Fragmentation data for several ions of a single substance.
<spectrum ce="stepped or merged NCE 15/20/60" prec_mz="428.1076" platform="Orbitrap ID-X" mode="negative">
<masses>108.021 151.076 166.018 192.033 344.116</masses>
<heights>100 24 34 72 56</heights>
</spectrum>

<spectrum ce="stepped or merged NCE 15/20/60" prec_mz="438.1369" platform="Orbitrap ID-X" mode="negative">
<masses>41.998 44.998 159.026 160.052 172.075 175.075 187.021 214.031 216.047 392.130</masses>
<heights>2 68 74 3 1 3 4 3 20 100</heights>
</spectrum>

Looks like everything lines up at 393.1382 from 428.1076 as [M+Cl]-; 393.1387 from 438.1369 as [M+HCOO]- neutral.
- Candidate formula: C23H23NO3S
- Major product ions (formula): from the [M+HCOO]- precursor, 392.130 C23H22NO3S-; 187.021 C11H7OS-; 159.026 C10H7S-
- Give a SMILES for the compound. COc1ccc2c(c1)CCCC2(O)CNC(=O)c1ccc(-c2ccsc2)cc1
